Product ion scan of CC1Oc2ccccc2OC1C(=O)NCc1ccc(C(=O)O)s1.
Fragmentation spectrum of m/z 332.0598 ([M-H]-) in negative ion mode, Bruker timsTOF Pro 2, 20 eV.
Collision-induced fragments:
{"mass_to_charge": [107.038, 108.022, 149.061, 153.037, 175.041, 180.049, 181.033, 192.067, 204.049, 260.075, 288.071],
 "h": [0.060, 1.000, 0.219, 0.149, 0.227, 0.123, 0.244, 0.076, 0.488, 0.177, 0.545],
 "ann": ["", "C6H4O2-", "C9H9O2-", "", "C10H7O3-", "C9H10NOS-", "C9H9O2S-", "C10H10NO3-", "", "C14H14NO2S-", "C15H14NO3S-"]}
